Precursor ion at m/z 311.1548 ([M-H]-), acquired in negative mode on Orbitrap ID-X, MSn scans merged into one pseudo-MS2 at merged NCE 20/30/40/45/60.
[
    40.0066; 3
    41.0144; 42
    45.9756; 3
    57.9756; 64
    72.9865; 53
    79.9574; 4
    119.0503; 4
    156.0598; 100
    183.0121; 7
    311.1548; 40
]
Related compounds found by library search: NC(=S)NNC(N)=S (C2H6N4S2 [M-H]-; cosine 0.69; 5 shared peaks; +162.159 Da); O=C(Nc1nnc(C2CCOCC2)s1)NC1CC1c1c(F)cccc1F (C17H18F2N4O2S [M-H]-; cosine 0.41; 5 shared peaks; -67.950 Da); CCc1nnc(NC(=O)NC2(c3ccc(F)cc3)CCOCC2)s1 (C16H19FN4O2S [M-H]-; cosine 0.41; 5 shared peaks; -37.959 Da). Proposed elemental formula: C14H24N4O2S. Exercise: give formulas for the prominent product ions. 156.0598 C6H10N3S-, 41.0144 CHN2-, 40.0066 CN2-. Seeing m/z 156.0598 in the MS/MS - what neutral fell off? C8H13NO2. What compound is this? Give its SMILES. CC1(C)CC(NC(=O)Nc2nnc(C(C)(C)C)s2)CCO1.
